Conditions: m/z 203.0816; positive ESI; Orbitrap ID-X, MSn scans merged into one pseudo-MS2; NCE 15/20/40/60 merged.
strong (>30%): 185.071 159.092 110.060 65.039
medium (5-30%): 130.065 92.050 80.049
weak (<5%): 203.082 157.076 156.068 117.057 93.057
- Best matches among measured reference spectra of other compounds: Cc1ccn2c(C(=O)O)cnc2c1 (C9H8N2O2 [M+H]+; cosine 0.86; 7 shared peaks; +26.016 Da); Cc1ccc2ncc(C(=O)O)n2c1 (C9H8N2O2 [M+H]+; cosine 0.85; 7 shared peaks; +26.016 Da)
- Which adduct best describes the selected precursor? [M+H]+
- Formula: C11H10N2O2
- Identify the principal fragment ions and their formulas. 185.071 C11H9N2O+; 159.092 C10H11N2+; 110.060 C6H8NO+; 80.049 C5H6N+; 65.039 C5H5+
- What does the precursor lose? H2O (water) to 185.071, CO2 (carbon dioxide) to 159.092
- Functional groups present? carboxylic acid; pyridine
- Write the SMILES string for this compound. O=C(O)c1cccn1Cc1ccccn1
- Library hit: 1-(pyridin-2-ylmethyl)-1H-pyrrole-2-carboxylic acid
